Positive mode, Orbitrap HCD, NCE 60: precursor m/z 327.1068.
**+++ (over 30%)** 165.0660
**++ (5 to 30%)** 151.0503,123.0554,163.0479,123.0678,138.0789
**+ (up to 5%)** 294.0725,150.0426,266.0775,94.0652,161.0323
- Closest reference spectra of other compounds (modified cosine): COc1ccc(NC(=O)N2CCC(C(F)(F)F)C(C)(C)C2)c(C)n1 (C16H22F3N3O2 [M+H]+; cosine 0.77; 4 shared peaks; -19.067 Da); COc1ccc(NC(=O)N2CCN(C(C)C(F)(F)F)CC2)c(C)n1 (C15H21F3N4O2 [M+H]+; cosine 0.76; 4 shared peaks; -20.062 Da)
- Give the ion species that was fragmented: [M+H]+
- Formula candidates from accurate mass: C14H13F3N4O2 (+1.4 ppm), C17H15FN4S (-1.9 ppm), C10H18F4O7 (+2.0 ppm), C18H21Cl2F (-2.8 ppm); 32 CHNOPSFCl formulas within 5 ppm
- Formula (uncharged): C14H13F3N4O2
- Structure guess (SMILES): C(NC(=O)c1cc(C(F)(F)F)nc(C)n1)c1ccnc(OC)c1
- Name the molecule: N-[(2-Methoxypyridin-4-yl)methyl]-2-methyl-6-(trifluoromethyl)pyrimidine-4-carboxamide
